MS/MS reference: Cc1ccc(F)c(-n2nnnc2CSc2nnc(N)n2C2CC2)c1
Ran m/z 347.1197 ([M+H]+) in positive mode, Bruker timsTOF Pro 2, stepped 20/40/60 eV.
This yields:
> 70.040 5
> 83.029 9
> 89.039 8 C7H5+
> 109.045 24 C7H6F+
> 116.015 3 C2H4N4S+
> 116.050 11
> 125.083 3 C5H9N4+
> 135.048 3
> 136.056 14
> 151.067 2
> 157.055 27 C5H9N4S+
> 163.067 100
> 169.055 22 C6H9N4S+
> 195.039 2
> 347.120 5 C14H16FN8S+
CCS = 181.5
